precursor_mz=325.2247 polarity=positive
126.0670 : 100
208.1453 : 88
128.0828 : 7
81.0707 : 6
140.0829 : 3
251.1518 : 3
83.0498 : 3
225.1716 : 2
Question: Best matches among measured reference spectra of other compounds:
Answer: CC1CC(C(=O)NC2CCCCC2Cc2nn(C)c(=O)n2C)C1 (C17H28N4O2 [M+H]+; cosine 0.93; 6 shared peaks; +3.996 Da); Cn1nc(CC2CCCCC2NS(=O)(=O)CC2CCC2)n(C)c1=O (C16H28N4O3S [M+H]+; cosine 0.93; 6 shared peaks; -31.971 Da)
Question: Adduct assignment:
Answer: [M+H]+
Question: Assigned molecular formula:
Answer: C16H28N4O3
Question: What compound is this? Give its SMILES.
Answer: Cn1nc(CC2CCCCC2NC(=O)CC(C)(C)O)n(C)c1=O
Question: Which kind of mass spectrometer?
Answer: Bruker timsTOF Pro 2
Question: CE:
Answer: 40 eV
